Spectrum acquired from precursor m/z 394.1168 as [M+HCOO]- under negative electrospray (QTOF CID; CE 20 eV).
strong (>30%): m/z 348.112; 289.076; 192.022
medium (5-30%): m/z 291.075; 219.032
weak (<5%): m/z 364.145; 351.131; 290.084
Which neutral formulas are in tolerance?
C17H20ClN3O3 (-2.1 ppm), C11H24FNO8S (-5.9 ppm), C13H23F4NOS2 (+8.2 ppm); 78 CHNOPSFCl formulas within 10 ppm
What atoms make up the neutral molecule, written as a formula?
C17H20ClN3O3
Formula, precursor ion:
C18H21ClN3O5-
Can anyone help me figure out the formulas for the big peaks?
348.112 C17H19ClN3O3-, 289.076 C15H14ClN2O2-, 219.032 C11H8ClN2O-, 192.022 C10H7ClNO-
Structural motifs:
amide; alcohol; tertiary amine; benzene ring; piperidine; aryl chloride
Canonical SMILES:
NC(=O)CC1(O)CCCN(Cc2cc(-c3ccc(Cl)cc3)no2)C1
